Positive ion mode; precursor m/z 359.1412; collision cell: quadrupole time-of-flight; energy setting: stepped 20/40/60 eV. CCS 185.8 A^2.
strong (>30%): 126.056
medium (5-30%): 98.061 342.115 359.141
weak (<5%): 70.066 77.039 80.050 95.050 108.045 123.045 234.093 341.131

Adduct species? [M+H]+
Molecular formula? C19H19FN2O4
Structure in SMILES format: COc1ccccc1Oc1ccc(NC(=O)C2CCNC(=O)C2)cc1F
